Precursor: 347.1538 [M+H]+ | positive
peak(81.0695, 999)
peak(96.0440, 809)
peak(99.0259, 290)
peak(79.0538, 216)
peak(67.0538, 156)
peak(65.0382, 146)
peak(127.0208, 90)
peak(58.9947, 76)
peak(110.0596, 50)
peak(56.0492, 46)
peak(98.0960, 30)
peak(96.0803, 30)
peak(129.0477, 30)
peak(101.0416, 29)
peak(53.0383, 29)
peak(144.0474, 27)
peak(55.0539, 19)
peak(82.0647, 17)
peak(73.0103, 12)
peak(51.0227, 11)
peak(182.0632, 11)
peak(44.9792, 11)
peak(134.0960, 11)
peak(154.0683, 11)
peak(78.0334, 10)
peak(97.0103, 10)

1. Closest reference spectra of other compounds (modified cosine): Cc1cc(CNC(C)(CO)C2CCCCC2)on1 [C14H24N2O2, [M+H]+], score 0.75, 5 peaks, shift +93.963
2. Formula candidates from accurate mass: C17H28ClO3P (+0.2 ppm), C17H22N4O2S (+0.5 ppm), C17H19F5N2 (-0.9 ppm), C14H26ClF3N2S (+2.3 ppm), C9H26N6O4S2 (+2.4 ppm); 36 CHNOPSFCl formulas within 5 ppm
3. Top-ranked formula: C17H22N4O2S
4. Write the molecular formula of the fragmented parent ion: C17H23N4O2S+
5. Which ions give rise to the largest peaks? 96.0440 C5H6NO+, 81.0695 C6H9+, 79.0538 C6H7+
6. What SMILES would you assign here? CCCc1nnsc1C(=O)NC1CCC(Oc2ccccn2)CC1
7. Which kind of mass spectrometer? Orbitrap ID-X
8. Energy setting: NCE 60
